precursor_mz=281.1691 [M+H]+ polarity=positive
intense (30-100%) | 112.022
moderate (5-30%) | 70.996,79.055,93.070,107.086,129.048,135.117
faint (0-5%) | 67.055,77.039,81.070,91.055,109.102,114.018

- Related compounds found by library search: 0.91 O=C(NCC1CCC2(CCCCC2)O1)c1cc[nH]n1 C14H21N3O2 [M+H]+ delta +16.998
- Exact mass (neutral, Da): 280.1609
- Molecular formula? C15H24N2OS
- What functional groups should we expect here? amide; thiazole
- Putative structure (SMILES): C1CCCC(CCCC(=O)NCc2csc(C)n2)C1
- Identified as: 4-cyclohexyl-N-[(2-methyl-1,3-thiazol-4-yl)methyl]butanamide
- Instrument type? Bruker timsTOF Pro 2
- Collision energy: 40 eV
- Collision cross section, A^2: 173.9
